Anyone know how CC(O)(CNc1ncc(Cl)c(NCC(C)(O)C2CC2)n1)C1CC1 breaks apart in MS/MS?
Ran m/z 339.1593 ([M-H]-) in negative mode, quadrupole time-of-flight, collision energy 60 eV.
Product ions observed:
92.0254(32) [C4H2N3-]
100.9916(100)
106.0283(96)
121.0509(77) [C5H5N4-]
131.0248(52)
143.0123(37) [C4H4ClN4-]
157.0282(74) [C5H6ClN4-]
